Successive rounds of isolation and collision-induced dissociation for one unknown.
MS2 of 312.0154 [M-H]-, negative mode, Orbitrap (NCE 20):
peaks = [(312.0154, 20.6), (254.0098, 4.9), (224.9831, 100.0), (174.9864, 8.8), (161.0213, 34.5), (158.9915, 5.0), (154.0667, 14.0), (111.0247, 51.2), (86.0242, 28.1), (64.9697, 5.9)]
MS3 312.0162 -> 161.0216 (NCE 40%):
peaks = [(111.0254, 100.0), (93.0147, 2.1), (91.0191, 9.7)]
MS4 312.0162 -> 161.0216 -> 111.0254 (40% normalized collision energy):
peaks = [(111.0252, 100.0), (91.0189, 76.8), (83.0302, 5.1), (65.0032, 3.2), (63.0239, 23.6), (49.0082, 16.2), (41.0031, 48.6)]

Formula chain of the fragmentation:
C10H9F3NO5S- -(C3H5NO4S)-> C7H4F3O- -(CF2)-> C6H4FO-
formula: C10H10F3NO5S
smiles: CN(CC(=O)O)S(=O)(=O)c1cc(F)ccc1OC(F)F
